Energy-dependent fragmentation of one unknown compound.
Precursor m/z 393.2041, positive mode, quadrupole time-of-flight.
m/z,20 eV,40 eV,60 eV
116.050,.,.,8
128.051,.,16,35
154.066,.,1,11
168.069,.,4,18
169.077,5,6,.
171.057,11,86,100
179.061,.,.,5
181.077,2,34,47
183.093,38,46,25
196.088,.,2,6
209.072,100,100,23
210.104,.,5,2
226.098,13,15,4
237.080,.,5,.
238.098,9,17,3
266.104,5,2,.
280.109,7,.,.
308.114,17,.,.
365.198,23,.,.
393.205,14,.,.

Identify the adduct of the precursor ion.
[M+H]+
Provide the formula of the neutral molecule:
C21H24N6O2
Connectivity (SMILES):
Cc1c(C(=O)NCCC(=O)NC2CCCC2)nnn1-c1cccc2ncccc12
Can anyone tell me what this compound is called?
N-cyclopentyl-3-{[5-methyl-1-(quinolin-5-yl)-1H-1,2,3-triazol-4-yl]formamido}propanamide
